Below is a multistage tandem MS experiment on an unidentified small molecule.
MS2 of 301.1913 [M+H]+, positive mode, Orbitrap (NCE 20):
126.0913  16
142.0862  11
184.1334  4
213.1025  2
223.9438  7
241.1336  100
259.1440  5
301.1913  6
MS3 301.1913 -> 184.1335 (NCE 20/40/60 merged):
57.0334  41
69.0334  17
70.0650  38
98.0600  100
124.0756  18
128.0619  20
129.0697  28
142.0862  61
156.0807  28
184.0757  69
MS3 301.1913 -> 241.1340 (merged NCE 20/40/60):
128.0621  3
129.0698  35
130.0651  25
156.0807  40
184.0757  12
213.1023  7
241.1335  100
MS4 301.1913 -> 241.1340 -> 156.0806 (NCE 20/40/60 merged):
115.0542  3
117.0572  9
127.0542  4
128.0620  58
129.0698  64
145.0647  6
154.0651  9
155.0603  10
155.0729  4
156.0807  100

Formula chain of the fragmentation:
C18H25N2O2+ -(C8H7N)-> C10H18NO2+
C18H25N2O2+ -(C3H8O)-> C15H17N2O+ -(C4H7NO)-> C11H10N+
{"formula": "C18H24N2O2", "smiles": "CC(C)OCCCN1C(=O)CCC1c1c[nH]c2ccccc12"}
